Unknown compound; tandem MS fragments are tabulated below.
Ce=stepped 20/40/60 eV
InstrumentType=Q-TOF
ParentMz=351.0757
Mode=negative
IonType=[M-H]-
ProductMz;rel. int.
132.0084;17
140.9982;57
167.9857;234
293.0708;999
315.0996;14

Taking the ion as [M-H]-, the neutral mass is 351.0757 + 1.0073 = 352.0830 Da.
formula_candidates=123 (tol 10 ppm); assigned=C16H17ClN2O5; error=+1.1 ppm; rdbe=9
Going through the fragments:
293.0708 C14H14ClN2O3-, loss of C2H2O2
167.9857 C7H3ClNO2-, loss of C9H13NO3
Fragment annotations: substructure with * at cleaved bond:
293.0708 *Oc1ccc(NC(=O)C(C)c2c(C)noc2C)cc1Cl
167.9857 *Oc1ccc(NC(*)=O)cc1Cl
The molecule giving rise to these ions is Cc1noc(C)c1C(C)C(=O)Nc1ccc(OCC(=O)O)c(Cl)c1 (C16H17ClN2O5).
